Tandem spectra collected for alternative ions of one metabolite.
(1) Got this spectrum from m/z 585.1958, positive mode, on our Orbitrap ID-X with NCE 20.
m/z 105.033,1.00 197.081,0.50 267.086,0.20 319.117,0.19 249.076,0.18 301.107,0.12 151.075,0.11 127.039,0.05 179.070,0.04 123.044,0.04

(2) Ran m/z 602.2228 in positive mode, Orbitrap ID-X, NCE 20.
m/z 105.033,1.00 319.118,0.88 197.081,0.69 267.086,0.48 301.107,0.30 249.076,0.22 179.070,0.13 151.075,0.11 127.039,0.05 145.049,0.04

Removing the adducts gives 584.1885 from 585.1958 as [M+H]+, 584.1890 from 602.2228 as [M+NH4]+.
What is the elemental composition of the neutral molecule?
C30H32O12
Top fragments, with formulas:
from the [M+H]+ precursor, 319.117 C17H19O6+, 267.086 C13H15O6+, 249.076 C13H13O5+, 197.081 C10H13O4+, 105.033 C7H5O+
Identify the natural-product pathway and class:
Terpenoids; Monoterpenoids; Pinane monoterpenoids
SMILES:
CC12CC(O)C3CC1(OC1OC(COC(=O)c4ccccc4)C(O)C(O)C1O)C3(COC(=O)c1ccccc1)C(=O)O2
Anyone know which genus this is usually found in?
Paeonia
